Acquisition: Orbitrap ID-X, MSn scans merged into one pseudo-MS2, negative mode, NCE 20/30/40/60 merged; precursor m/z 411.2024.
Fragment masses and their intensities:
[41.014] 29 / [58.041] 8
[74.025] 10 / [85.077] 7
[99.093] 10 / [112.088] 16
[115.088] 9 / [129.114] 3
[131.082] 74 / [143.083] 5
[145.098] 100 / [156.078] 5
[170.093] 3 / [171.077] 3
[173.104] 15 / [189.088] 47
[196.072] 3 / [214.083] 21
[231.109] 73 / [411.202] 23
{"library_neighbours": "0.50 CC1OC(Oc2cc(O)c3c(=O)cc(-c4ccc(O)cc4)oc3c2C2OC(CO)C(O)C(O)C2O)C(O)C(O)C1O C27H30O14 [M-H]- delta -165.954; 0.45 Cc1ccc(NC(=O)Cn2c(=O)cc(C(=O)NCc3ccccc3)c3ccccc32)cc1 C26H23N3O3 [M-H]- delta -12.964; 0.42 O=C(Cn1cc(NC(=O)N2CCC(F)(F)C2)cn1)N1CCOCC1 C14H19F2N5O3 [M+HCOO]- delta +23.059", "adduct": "[M-H]-", "formula": "C22H28N4O4", "fragments": "231.109 C8H15N4O4-; 145.098 C6H13N2O2-; 41.014 CHN2-", "diagnostic_ions": "74.025 = glycinate", "class": "Diphenylmethanes", "smiles": "NC(N)=NCCCC(NC(=O)COCC(c1ccccc1)c1ccccc1)C(=O)O"}
